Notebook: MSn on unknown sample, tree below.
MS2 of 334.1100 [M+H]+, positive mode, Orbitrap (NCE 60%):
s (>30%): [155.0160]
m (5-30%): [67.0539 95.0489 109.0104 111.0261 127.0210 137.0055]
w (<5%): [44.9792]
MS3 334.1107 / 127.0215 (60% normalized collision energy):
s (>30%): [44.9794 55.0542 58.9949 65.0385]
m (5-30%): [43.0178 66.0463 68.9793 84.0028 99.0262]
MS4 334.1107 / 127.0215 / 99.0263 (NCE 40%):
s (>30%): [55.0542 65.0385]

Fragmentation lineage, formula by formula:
C17H20NO4S+, minus C11H13NO3 gives C6H7OS+, minus CO gives C5H7S+
Assigned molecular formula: C17H19NO4S. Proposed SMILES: Cc1sc(C(=O)O)cc1CN(C)CC1COc2ccccc2O1.
